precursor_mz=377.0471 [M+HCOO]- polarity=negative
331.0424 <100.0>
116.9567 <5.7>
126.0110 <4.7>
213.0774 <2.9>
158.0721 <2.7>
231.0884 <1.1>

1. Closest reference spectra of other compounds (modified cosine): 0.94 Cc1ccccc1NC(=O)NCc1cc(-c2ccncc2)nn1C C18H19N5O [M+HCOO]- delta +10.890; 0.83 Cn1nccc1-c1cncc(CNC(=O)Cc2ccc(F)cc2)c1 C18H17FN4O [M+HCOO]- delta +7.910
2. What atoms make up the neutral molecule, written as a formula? C15H13ClN4OS
3. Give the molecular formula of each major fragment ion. 331.0424 C15H12ClN4OS-; 116.9567 C4H2ClS-
4. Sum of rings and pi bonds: 11
5. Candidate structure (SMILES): Cn1nc(-c2ccncc2)cc1CNC(=O)c1ccc(Cl)s1
6. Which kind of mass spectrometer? Orbitrap ID-X
7. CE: 20% (normalized)
